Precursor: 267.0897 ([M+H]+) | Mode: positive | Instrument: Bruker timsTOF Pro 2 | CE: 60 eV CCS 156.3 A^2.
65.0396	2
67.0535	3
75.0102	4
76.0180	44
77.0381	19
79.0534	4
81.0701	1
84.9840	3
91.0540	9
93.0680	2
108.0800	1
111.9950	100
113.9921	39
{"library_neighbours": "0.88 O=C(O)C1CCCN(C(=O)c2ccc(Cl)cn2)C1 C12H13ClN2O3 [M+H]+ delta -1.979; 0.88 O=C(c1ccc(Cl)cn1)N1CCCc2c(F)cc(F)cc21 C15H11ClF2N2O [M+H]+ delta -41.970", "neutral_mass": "266.0822", "formula": "C13H15ClN2O2", "fragments": "111.9950 C5H3ClN+, 77.0381 C6H5+, 76.0180 C5H2N+", "groups": "amide, pyridine, aryl chloride", "smiles": "O=C(NC1CC2OCCCC12)c1ccc(Cl)cn1", "name": "5-chloro-N-{2-oxabicyclo[4.2.0]octan-7-yl}pyridine-2-carboxamide"}
